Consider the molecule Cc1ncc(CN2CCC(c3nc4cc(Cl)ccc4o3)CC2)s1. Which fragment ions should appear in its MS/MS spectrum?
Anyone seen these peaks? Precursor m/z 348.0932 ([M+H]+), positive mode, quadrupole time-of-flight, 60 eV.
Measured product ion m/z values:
# major (30-100%)
112.022
# moderate (5-30%)
70.996	206.038
# minor (0-5%)
68.050	82.066	94.066	95.073	96.081	132.056
Collision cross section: 180.6
